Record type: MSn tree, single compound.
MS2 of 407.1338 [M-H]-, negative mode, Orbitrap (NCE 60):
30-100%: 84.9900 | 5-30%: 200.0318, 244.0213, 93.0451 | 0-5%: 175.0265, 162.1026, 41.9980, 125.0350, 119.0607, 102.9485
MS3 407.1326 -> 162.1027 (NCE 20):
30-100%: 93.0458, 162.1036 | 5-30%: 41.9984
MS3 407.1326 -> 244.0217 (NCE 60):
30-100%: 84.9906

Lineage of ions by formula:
C19H18F3N4O3- -(C10H6F3NO3)-> C9H12N3-
formula: C19H19F3N4O3
name: N-{2-OXO-2-[4-(PYRIDIN-2-YL)PIPERAZIN-1-YL]ETHYL}-4-(TRIFLUOROMETHOXY)BENZAMIDE
smiles: O=C(NCC(=O)N1CCN(c2ccccn2)CC1)c1ccc(OC(F)(F)F)cc1
